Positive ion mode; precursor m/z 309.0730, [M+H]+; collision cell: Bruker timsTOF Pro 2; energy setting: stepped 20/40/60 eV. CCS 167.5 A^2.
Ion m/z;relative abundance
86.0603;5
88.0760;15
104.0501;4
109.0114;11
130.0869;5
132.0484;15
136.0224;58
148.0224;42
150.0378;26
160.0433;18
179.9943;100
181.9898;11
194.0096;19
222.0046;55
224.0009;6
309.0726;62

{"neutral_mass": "308.0653", "precursor_ion": "C14H17N2O2S2+", "formula": "C14H16N2O2S2", "smiles": "c12ccccc1sc(CSCC(=O)N1CCOCC1)n2"}
